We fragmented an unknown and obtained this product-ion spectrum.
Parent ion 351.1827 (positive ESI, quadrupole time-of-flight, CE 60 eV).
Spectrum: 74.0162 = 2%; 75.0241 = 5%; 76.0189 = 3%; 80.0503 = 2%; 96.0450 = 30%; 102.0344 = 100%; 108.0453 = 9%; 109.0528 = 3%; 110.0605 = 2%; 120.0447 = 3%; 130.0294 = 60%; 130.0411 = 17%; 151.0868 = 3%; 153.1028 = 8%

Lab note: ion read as [M+H]+, so M = 351.1827 - 1.0073 = 350.1754 Da.
Against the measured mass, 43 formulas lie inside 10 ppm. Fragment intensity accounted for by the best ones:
C13H22N10S +1.3 ppm, 100%
C20H22N4O2 +3.3 ppm, 100%
C15H23ClN8 +5.7 ppm, 100%
C15H20F2N8 -7.1 ppm, 100%
C13H22N10S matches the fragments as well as C20H22N4O2; still, the formula is C20H22N4O2 (+3.3 ppm, RDBE 12).
Working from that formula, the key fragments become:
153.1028 C8H13N2O+, loss of C12H10N2O
130.0294 C8H4NO+, loss of C12H19N3O
108.0453 C6H6NO+, loss of C14H17N3O
102.0344 C7H4N+, loss of C13H19N3O2
96.0450 C5H6NO+, loss of C15H17N3O
Fragment-to-structure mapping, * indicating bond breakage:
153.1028 *Oc1ccnc(CN(C)C)c1
130.0294 *C(=O)c1cccc(C#N)c1
108.0453 *Cc1cc(O*)ccn1
102.0344 *c1cccc(C#N)c1
Answer: C20H22N4O2, CN(C)Cc1cc(OC2CCN(C(=O)c3cccc(C#N)c3)C2)ccn1
The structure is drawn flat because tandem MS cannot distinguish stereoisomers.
